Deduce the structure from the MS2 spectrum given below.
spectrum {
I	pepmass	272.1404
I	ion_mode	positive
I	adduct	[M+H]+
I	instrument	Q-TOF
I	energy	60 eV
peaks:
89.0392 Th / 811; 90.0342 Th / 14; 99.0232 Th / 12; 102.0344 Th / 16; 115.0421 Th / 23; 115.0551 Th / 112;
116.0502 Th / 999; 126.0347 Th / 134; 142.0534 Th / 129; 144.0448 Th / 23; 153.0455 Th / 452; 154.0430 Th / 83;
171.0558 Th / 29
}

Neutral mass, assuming [M+H]+: 272.1404 - 1.0073 = 271.1331 Da.
10 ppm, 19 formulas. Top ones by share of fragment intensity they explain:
C8H17N9S +1.3 ppm, 66%
C15H17N3O2 +3.9 ppm, 100%
C10H15F2N7 -9.5 ppm, 74%
C8H14FN9O +9.5 ppm, 97%
Best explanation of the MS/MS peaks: C15H17N3O2 (+3.9 ppm, RDBE 9).
Consistent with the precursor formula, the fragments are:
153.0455 C10H5N2+, loss of C5H13NO2
142.0534 C9H6N2+, loss of C6H12NO2
126.0347 C9H4N+, loss of C6H14N2O2
116.0502 C8H6N+, loss of C7H12N2O2
89.0392 C7H5+, loss of C8H13N3O2
Fragmentation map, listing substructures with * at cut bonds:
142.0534 *c1ccccc1-c1cn[nH]c1
Answer: C15H17N3O2, c1(C(=O)NCC2CCCO2)ccccc1-c1cn[nH]c1
